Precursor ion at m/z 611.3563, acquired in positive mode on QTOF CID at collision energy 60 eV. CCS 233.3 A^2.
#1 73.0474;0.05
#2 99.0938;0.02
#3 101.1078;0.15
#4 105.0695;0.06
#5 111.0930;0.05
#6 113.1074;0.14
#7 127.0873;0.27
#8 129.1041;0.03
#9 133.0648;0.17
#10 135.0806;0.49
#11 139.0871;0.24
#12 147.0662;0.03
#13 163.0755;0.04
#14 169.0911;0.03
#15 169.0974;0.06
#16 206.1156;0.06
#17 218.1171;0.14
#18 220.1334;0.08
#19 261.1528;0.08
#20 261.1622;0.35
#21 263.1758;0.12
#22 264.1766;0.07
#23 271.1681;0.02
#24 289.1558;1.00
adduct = [2M+H]+
formula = C16H23N3O3
rdbe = 7
smiles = C(Oc1ccccc1CC)C(=O)N1CCCN(C(N)=O)CC1
